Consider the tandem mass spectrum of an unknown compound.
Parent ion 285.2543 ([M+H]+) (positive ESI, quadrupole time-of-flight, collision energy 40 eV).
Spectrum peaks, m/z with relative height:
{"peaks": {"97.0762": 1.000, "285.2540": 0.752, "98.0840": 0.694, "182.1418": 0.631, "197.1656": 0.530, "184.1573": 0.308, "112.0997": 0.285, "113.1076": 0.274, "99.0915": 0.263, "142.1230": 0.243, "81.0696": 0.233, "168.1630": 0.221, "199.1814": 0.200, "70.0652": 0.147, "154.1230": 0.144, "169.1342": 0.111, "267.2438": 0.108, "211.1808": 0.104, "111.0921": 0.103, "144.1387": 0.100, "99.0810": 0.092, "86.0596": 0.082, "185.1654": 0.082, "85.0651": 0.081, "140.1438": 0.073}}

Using [M+H]+, the arithmetic 285.2543 - 1.0073 gives 284.2470 Da for M.
One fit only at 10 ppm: C16H32N2O2 (error +2.3 ppm, ring plus double bond equivalents 2).
Here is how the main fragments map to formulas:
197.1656 C11H21N2O+, loss of C5H12O
184.1573 C10H20N2O+, loss of C6H13O
182.1418 C10H18N2O+, loss of C6H15O
113.1076 C6H13N2+, loss of C10H20O2
112.0997 C6H12N2+, loss of C10H21O2
98.0840 C5H10N2+, loss of C11H23O2
97.0762 C5H9N2+, loss of C11H24O2
The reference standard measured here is 3,3-dimethyl-1-{4-[(oxan-2-yl)methyl]piperazin-1-yl}butan-2-ol, C16H32N2O2, OC(CN1CCN(CC2CCCCO2)CC1)C(C)(C)C.
